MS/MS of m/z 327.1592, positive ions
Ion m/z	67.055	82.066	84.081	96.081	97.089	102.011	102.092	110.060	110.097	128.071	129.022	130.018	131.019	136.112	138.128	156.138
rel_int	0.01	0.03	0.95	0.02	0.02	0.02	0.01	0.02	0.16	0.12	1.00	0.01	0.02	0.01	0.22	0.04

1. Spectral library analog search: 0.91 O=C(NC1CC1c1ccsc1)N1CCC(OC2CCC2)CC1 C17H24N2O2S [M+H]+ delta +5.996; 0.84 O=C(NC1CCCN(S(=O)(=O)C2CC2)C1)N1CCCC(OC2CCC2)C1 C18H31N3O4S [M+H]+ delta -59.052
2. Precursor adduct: [M+H]+
3. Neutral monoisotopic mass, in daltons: 326.1510
4. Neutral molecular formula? C15H23ClN4O2
5. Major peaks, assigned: 138.128 C9H16N+, 129.022 C5H6ClN2+, 84.081 C5H10N+
6. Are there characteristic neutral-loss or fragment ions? 84.081 = tetrahydropyridinium (piperidine type)
7. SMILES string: Cn1cc(Cl)c(CNC(=O)N2CCC(OC3CCC3)CC2)n1
8. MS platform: Bruker timsTOF Pro 2
9. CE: 40 eV
10. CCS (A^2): 183.6
